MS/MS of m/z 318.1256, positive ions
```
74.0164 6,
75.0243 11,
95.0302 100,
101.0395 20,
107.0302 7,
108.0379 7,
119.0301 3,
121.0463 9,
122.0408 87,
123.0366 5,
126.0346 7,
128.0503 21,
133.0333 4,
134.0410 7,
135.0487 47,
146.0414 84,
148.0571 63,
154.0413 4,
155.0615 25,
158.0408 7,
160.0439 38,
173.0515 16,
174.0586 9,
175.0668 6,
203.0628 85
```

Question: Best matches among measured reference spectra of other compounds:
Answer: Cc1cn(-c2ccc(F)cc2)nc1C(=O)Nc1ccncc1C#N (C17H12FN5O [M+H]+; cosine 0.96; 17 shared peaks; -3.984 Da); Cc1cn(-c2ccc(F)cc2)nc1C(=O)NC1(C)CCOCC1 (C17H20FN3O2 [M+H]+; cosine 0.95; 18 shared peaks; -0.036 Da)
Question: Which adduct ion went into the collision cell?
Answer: [M+H]+
Question: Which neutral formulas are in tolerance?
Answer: C11H19F4N3OS (-0.5 ppm), C16H16FN3O3 (+2.4 ppm), C8H23N5O4S2 (-2.6 ppm), C14H21FNO4P (-2.8 ppm), C11H14F3N7O (-9.0 ppm); 51 CHNOPSFCl formulas within 10 ppm
Question: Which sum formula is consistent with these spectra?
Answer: C16H16FN3O3
Question: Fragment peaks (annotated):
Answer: 203.0628 C11H8FN2O+; 146.0414 C9H5FN+; 95.0302 C6H4F+
Question: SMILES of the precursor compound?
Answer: Cc1cn(-c2ccc(F)cc2)nc1C(=O)NC(C(=O)O)C1CC1
Question: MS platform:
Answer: Bruker timsTOF Pro 2
Question: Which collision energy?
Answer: 60 eV
Question: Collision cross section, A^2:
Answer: 175.5
